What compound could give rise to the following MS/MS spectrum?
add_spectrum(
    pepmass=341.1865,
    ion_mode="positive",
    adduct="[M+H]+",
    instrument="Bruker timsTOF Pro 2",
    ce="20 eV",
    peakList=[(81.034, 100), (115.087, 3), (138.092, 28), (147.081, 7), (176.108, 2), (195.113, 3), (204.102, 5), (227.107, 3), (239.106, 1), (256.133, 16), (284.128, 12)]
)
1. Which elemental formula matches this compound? C20H24N2O3
2. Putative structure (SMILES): O=C(CNC(=O)CCc1ccc(C)cc1)N(Cc1ccco1)C1CC1
